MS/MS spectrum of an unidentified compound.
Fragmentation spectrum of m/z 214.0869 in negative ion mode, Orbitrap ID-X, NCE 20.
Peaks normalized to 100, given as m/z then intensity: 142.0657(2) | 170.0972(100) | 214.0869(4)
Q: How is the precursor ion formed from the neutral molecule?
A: [M-H]-
Q: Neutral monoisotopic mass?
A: 215.0946
Q: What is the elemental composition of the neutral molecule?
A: C13H13NO2
Q: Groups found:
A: carboxylic acid, benzene ring, pyridine
Q: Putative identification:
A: 3-ethyl-2-methylquinoline-4-carboxylic acid
Q: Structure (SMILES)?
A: CCc1c(C)nc2ccccc2c1C(=O)O
